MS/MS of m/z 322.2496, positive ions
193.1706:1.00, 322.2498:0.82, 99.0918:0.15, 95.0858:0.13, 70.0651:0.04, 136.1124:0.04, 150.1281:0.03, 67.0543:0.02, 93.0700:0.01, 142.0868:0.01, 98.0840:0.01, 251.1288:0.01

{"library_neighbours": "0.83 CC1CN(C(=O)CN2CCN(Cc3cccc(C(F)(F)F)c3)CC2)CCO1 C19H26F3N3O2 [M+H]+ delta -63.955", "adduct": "[M+H]+", "neutral_mass": "321.2416", "formula": "C18H31N3O2", "precursor_ion": "C18H32N3O2+", "fragments": "193.1706 C12H21N2+, 99.0918 C5H11N2+, 95.0858 C7H11+", "smiles": "O=C(CCN1CCN(C2CC3CCC2C3)CC1)N1CCOCC1", "name": "3-(4-{bicyclo[2.2.1]heptan-2-yl}piperazin-1-yl)-1-(morpholin-4-yl)propan-1-one", "instrument": "Bruker timsTOF Pro 2", "collision_energy": "stepped 20/40/60 eV", "ccs": "186.3"}
